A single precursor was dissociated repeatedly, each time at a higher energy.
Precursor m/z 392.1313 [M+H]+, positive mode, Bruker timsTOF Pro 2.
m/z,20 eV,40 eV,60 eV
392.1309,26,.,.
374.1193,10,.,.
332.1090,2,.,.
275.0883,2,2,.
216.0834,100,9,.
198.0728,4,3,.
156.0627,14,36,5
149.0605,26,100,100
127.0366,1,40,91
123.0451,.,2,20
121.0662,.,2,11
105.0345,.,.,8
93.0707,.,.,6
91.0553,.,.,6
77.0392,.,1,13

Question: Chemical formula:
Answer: C20H19F2NO5
Question: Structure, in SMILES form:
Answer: O=C(O)CCN(Cc1cccc(F)c1F)C(=O)Cc1ccc2c(c1)OCCO2
